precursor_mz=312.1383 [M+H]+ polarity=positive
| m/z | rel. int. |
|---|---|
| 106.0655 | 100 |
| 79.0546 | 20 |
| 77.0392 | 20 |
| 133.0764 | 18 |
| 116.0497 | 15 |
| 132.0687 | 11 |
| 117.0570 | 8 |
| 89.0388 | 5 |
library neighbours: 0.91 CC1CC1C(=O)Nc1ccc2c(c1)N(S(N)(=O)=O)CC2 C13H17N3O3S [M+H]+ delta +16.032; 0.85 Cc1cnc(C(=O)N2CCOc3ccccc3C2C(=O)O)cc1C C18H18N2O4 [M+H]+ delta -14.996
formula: C14H21N3O3S
fragments: 133.0764 C8H9N2+; 116.0497 C8H6N+; 106.0655 C7H8N+; 79.0546 C6H7+; 77.0392 C6H5+
smiles: CCC(CC)C(=O)Nc1ccc2c(c1)N(S(N)(=O)=O)CC2
instrument: Bruker timsTOF Pro 2
collision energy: 60 eV
ccs: 172.6
